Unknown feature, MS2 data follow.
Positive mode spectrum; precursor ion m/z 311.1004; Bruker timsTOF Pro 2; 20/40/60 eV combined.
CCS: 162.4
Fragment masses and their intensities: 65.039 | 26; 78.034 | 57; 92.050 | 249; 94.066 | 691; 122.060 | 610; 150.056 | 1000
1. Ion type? [M+H]+
2. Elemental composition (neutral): C15H13F3N2O2
3. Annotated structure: n1cc(C)ccc1OCC(=O)Nc1ccccc1C(F)(F)F
